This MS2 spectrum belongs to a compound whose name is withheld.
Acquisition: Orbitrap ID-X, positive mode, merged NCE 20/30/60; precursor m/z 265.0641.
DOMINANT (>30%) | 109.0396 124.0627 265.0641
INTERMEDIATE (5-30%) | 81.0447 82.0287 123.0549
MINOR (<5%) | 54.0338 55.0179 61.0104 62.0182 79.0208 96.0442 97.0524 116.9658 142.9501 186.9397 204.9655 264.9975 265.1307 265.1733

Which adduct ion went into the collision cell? [M+H]+. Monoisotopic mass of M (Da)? 264.0569. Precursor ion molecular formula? C12H13N2O3S+. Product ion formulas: 124.0627 C6H8N2O+; 123.0549 C6H7N2O+; 109.0396 C5H5N2O+; 81.0447 C4H5N2+. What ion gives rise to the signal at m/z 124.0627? C6H8N2O+. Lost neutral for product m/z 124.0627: C6H5O2S. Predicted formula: C12H12N2O3S. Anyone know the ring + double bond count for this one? 8. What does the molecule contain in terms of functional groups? methoxy; aniline nitrogen; sulfonamide; benzene ring; pyridine. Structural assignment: COc1ccc(NS(=O)(=O)c2ccccc2)cn1. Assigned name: N-(6-methoxy-3-pyridinyl)benzenesulfonamide.
